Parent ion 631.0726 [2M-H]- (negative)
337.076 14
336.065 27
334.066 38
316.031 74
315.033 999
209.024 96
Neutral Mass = 316.0397
Formula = C11H13ClN4O3S
Fragments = 315.033 C11H12ClN4O3S-; 209.024 C8H6ClN4O-
Groups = amide, sulfone, pyrazole, aryl chloride
Name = 4-chloro-N-[1-(2-methanesulfonylethyl)-1H-pyrazol-3-yl]-1H-pyrrole-2-carboxamide
Smiles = CS(=O)(=O)CCn1ccc(NC(=O)c2cc(Cl)c[nH]2)n1
Instrument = Bruker timsTOF Pro 2
Collision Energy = 20 eV
Ccs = 237.3
